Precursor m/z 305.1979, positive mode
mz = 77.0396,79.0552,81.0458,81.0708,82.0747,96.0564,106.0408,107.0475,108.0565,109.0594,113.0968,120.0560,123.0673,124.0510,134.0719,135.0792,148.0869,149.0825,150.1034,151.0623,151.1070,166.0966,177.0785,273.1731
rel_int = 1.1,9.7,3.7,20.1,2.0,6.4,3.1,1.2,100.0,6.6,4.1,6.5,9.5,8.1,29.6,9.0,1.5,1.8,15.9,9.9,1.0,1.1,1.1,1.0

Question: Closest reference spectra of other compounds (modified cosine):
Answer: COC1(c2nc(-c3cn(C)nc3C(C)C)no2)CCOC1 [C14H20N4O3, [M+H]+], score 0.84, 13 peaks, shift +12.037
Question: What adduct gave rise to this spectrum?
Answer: [M+H]+
Question: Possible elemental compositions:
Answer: C9H24N10S (0.0 ppm), C16H24N4O2 (+2.3 ppm), C15H29ClN2O2 (-3.7 ppm), C11H24F4N4O (+6.6 ppm), C9H21FN10O (+7.4 ppm); 12 CHNOPSFCl formulas within 10 ppm
Question: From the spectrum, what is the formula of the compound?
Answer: C16H24N4O2
Question: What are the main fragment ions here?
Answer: 151.0623 C6H7N4O+; 123.0673 C5H7N4+; 113.0968 C7H13O+; 81.0708 C6H9+; 81.0458 C4H5N2+; 79.0552 C6H7+
Question: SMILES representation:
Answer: COC1(c2nc(-c3cn(C)nc3C(C)C)no2)CCCCC1
Question: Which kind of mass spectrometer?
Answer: Bruker timsTOF Pro 2
Question: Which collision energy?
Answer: 60 eV
Question: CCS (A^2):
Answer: 183.1
